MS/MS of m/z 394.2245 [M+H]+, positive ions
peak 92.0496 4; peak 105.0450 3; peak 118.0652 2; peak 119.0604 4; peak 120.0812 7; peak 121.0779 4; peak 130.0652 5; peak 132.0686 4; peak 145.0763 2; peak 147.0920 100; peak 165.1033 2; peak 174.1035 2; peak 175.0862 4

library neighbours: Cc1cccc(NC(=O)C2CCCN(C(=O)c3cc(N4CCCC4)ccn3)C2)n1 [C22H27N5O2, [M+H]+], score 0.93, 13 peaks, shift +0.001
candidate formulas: C22H27N5O2 (+1.9 ppm), C18H32FNO7 (+2.4 ppm), C14H31N7O4S (+3.6 ppm), C11H29F2N7O6 (+6.3 ppm); 45 CHNOPSFCl formulas within 10 ppm
formula: C22H27N5O2
fragments: 147.0920 C9H11N2+; 130.0652 C9H8N+; 121.0779 C7H9N2+
rdbe: 12
smiles: Cc1ccc(NC(=O)C2CCCN(C(=O)c3cc(N4CCCC4)ccn3)C2)nc1
instrument: Bruker timsTOF Pro 2
collision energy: 60 eV
ccs: 204.3
